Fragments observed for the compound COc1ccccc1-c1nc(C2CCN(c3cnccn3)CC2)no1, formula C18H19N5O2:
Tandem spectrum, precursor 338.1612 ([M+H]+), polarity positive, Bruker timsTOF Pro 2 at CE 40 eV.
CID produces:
77.039 = 8 C6H5+, 81.045 = 4 C4H5N2+, 82.066 = 3 C5H8N+, 108.056 = 8 C5H6N3+
134.070 = 3 C7H8N3+, 135.045 = 100, 145.077 = 2 C9H9N2+, 160.088 = 3 C9H10N3+
162.104 = 9 C9H12N3+
CCS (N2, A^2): 175.4
